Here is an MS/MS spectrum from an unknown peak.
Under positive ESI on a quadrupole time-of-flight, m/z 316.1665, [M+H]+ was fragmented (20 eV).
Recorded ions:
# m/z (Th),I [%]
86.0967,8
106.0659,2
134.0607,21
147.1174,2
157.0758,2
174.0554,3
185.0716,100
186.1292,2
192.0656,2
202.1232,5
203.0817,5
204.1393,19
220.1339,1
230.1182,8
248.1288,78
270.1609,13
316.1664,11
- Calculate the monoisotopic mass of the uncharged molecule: 315.1583
- Which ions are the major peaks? 270.1609 C16H20N3O+, 248.1288 C14H18NO3+, 230.1182 C14H16NO2+, 204.1393 C13H18NO+, 202.1232 C13H16NO+, 185.0716 C11H9N2O+, 134.0607 C8H8NO+, 86.0967 C5H12N+
- Characteristic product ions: 86.0967 = leucine/isoleucine immonium
- Proposed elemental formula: C17H21N3O3
- How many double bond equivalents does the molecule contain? 9
- Predicted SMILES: N(C(=O)c1ccc(Cn2cccn2)cc1)C(C(=O)O)C(C)CC
